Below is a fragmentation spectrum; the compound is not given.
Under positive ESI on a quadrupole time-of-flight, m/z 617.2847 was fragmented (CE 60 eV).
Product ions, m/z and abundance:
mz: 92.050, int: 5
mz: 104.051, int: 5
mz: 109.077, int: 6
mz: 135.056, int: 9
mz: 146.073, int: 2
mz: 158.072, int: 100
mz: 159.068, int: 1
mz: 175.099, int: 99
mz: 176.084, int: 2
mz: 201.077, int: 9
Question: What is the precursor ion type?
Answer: [2M+H]+
Question: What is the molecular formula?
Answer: C16H16N6O
Question: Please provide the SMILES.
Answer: c1ccc(CNC(=O)NCc2nc(-c3ccccc3)n[nH]2)cn1
